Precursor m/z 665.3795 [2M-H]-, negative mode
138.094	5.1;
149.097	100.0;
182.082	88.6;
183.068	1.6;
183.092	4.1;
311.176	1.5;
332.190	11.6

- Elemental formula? C19H27NO4
- Which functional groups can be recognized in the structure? carboxylic acid, amide, benzene ring, piperidine
- Write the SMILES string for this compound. CC(C)(C)c1ccc(OCCC(=O)N2CCC(C(=O)O)CC2)cc1
- Structure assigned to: 1-[3-(4-tert-butylphenoxy)propanoyl]piperidine-4-carboxylic acid
- Which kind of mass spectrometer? Bruker timsTOF Pro 2
- CE: 60 eV
- Collision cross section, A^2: 270.7
